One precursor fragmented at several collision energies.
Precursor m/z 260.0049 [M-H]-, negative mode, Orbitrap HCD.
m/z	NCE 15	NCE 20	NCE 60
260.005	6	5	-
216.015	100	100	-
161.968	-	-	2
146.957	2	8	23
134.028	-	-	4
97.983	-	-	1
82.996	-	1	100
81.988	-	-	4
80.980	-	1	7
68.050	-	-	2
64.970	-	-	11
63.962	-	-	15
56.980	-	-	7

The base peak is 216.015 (C8H10NO2S2-) when the collision energy is low and 82.996 (C4H3S-) when it is high.
1. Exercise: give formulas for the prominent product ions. 216.015 C8H10NO2S2-, 146.957 C4H3O2S2-, 82.996 C4H3S-, 64.970 HO2S-, 63.962 O2S-
2. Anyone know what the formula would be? C9H11NO4S2
3. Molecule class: Thiophenes / Thiophene carboxylic acids and derivatives
4. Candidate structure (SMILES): O=C(O)c1cc(S(=O)(=O)N2CCCC2)cs1
5. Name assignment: 4-(Pyrrolidin-1-ylsulfonyl)thiophene-2-carboxylic acid
